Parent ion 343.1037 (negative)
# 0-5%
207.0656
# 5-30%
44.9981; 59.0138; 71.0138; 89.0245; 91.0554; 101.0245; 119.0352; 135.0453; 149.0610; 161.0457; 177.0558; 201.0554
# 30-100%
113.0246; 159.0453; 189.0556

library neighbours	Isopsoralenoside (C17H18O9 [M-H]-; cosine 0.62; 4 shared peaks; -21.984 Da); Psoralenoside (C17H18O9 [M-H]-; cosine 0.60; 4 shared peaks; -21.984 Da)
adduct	[M+HCOO]-
formula	C14H18O7
precursor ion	C15H19O9-
rdbe	6
groups	ester, alcohol, benzene ring
smiles	O=C(Cc1ccccc1)OC1C(O)OC(CO)C(O)C1O
instrument	Orbitrap ID-X
collision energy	20% (normalized)
